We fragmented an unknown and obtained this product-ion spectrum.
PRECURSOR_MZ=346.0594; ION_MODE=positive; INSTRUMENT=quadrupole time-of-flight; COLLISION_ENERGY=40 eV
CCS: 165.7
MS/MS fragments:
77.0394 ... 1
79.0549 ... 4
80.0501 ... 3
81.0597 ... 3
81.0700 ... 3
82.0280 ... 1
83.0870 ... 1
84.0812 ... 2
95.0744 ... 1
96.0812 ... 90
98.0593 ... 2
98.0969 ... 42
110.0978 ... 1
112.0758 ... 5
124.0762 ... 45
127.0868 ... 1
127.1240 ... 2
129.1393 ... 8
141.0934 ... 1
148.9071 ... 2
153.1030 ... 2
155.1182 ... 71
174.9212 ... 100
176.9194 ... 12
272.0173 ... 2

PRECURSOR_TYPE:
[M+H]+
So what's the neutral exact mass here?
345.0510
Propose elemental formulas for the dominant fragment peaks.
174.9212 C5H4BrS+; 155.1182 C8H15N2O+; 96.0812 C6H10N+
Any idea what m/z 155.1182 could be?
C8H15N2O+
Based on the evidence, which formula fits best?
C13H20BrN3OS
Present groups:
secondary amine; urea; piperidine; thiophene; aryl bromide
Report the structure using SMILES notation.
CNCC1CCCN(C(=O)NCc2ccsc2Br)C1
What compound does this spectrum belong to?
N-[(2-bromothiophen-3-yl)methyl]-3-[(methylamino)methyl]piperidine-1-carboxamide
